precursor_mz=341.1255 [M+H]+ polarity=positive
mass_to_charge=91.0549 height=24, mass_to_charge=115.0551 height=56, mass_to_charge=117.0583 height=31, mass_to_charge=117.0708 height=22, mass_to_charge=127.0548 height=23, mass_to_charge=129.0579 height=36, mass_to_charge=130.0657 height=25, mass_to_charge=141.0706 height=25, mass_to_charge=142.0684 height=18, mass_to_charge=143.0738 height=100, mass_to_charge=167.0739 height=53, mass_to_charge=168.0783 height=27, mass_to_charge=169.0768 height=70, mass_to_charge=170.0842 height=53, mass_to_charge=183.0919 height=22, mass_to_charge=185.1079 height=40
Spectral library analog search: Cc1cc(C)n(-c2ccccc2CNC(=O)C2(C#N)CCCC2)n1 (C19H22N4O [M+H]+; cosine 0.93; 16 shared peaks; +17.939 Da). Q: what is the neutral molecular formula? C17H16N4O4. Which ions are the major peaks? 185.1079 C12H13N2+; 170.0842 C11H10N2+; 169.0768 C11H9N2+; 167.0739 C12H9N+; 117.0583 C8H7N+. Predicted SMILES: Cc1cc(C)n(-c2ccccc2CNC(=O)c2ccc([N+](=O)[O-])o2)n1. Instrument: Bruker timsTOF Pro 2. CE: 60 eV. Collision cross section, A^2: 181.7.
